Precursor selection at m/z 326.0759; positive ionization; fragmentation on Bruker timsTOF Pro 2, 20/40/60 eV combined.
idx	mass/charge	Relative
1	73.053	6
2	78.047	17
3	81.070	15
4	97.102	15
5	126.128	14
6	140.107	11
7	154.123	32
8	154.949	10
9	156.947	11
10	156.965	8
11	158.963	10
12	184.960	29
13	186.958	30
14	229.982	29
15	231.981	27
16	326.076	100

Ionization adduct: [M+H]+. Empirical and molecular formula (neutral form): C15H20BrNO2. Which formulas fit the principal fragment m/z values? 229.982 C8H9BrNO2+, 184.960 C7H6BrO+, 154.123 C9H16NO+, 81.070 C6H9+, 78.047 C6H6+. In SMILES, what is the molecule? O=C(COc1ccccc1Br)NCC1CCCCC1.
